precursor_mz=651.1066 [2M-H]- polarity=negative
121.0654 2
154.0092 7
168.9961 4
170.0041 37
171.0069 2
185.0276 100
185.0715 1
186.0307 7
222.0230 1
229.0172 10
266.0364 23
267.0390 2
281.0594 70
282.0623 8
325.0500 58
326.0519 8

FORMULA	C13H14N2O6S
FRAGMENTS	325.0500 C13H13N2O6S-; 229.0172 C9H9O5S-; 185.0276 C8H9O3S-
SMILES	COc1ccc(CC(=O)O)cc1S(=O)(=O)Nc1cnoc1C
INSTRUMENT	Bruker timsTOF Pro 2
COLLISION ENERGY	stepped 20/40/60 eV
CCS	240.4
